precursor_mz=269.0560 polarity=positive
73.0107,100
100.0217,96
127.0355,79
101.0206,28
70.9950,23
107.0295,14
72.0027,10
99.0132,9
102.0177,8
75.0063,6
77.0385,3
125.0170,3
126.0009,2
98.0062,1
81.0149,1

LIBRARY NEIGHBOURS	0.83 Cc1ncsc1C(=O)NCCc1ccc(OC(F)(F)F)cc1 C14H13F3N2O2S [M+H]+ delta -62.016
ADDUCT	[M+H]+
FORMULA	C12H10F2N2OS
PRECURSOR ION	C12H11F2N2OS+
SMILES	Cc1ncsc1C(=O)NCc1cc(F)cc(F)c1
INSTRUMENT	Bruker timsTOF Pro 2
COLLISION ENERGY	60 eV
CCS	164.7
